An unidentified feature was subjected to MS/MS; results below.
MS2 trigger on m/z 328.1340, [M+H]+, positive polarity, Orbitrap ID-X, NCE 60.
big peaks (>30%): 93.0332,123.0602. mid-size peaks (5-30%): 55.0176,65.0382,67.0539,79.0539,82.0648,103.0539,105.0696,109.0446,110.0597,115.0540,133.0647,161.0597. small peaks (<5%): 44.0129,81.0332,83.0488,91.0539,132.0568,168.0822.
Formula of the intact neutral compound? C19H18FNO3. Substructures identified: amide, benzene ring, furan, aryl fluoride. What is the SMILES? O=C(CCc1ccccc1F)NCC(c1ccco1)c1ccco1.
